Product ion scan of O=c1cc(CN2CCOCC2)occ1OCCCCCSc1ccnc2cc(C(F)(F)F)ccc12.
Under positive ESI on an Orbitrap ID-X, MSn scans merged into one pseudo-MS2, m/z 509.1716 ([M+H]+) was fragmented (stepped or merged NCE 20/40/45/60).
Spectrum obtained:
moderate, 5–30 %	86.0598 [C4H8NO+] / 100.0756 [C5H10NO+] / 124.0755 [C7H10NO+] / 126.0912 / 184.0969 [C9H14NO3+] / 242.0249 / 280.1547 [C15H22NO4+]
intense, > 30 %	69.0697 [C5H9+] / 212.0919 [C10H14NO4+] / 230.0248 / 298.0877 / 509.1705 [C25H28F3N2O4S+]
